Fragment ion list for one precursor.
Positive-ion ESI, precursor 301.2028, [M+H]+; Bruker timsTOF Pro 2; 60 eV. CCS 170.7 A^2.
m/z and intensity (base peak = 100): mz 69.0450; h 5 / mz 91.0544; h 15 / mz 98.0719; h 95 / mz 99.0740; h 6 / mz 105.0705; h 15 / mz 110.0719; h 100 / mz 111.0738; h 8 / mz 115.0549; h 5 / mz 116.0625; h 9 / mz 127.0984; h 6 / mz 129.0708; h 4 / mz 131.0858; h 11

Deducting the [M+H]+ adduct from the precursor gives 301.2028 - 1.0073 = 300.1955 Da.
Candidates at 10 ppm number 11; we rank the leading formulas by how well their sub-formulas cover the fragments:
C17H24N4O +1.7 ppm, 95%
C10H21FN10 +6.8 ppm, 92%
C14H25FN4O2 -2.1 ppm, 88%
C17H24N4O was retained as the molecular formula: +1.7 ppm, RDBE 8, best fragment agreement.
Fragment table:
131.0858 C10H11+, loss of C7H14N4O
110.0719 C5H8N3+, loss of C12H17NO
105.0705 C8H9+, loss of C9H16N4O
98.0719 C4H8N3+, loss of C13H17NO
91.0544 C7H7+, loss of C10H18N4O; benzyl/tropylium
Correct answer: Cc1ccc(CCCCC(=O)NCCc2nncn2C)cc1 with formula C17H24N4O
